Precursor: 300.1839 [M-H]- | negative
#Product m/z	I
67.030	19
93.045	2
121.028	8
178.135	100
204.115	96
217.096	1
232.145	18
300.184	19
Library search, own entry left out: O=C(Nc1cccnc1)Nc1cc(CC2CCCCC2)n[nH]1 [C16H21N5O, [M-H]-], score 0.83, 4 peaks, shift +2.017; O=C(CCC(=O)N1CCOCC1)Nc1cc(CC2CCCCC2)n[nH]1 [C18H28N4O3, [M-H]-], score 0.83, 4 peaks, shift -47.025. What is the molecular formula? C16H23N5O. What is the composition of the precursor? C16H22N5O-. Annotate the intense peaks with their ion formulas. 232.145 C13H18N3O-, 204.115 C11H14N3O-, 178.135 C10H16N3-, 121.028 C5H3N3O-, 67.030 C3H3N2-. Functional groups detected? amide; imidazole; pyrazole. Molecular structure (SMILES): CC(C(=O)Nc1cc(CC2CCCCC2)n[nH]1)n1ccnc1. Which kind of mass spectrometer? Bruker timsTOF Pro 2. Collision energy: 40 eV. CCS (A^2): 184.1.
